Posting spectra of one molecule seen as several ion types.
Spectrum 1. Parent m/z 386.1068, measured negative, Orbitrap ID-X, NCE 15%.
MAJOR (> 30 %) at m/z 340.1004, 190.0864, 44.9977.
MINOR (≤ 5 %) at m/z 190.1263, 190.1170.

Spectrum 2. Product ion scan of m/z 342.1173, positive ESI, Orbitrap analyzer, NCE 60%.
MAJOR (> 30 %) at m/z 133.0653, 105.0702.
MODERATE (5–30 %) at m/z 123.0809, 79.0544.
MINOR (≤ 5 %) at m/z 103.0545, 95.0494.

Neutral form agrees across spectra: 341.1086 from 386.1068 as [M+HCOO]-; 341.1100 from 342.1173 as [M+H]+.
Predicted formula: C19H19NO3S. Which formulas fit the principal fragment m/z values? from the [M+HCOO]- precursor, 340.1004 C19H18NO3S-; 190.0864 C11H12NO2-. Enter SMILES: Cc1ccc(C(=O)NCC(O)c2cc(-c3ccco3)cs2)c(C)c1.
